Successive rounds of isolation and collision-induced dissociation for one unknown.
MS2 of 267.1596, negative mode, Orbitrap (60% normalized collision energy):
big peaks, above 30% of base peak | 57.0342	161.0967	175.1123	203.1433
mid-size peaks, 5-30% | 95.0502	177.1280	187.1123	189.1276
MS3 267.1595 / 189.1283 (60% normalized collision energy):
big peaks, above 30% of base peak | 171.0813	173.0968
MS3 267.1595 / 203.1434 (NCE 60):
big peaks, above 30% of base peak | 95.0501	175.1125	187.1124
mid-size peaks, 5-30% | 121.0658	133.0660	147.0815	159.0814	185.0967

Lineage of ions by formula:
C15H23O4-, minus C2H6O3 gives C13H17O-
C15H23O4-, minus CH4O3 gives C14H19O-
ADDUCT: [M-H]-
FORMULA: C15H24O4
CLASS: Lipids and lipid-like molecules > Prenol lipids > Sesquiterpenoids
NP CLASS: Terpenoids; Sesquiterpenoids; Eudesmane sesquiterpenoids
NAME: 3alpha-hydroxyilicic acid
SMILES: C=C(C(=O)O)C1CCC2(C)CCC(O)C(C)(O)C2C1
